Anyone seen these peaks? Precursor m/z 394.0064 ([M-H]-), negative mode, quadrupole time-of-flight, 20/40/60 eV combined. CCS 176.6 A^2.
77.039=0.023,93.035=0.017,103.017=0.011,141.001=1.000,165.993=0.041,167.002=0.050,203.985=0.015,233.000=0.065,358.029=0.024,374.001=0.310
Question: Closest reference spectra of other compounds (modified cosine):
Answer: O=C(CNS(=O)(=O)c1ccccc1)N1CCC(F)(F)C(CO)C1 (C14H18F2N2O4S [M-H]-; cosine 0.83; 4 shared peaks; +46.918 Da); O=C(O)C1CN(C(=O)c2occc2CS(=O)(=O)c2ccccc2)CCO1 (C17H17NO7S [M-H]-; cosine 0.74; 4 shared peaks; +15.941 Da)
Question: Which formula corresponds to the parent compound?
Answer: C16H11ClFN3O4S
Question: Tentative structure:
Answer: Nc1cc(OC(=O)c2ccc(F)cc2Cl)nn1S(=O)(=O)c1ccccc1
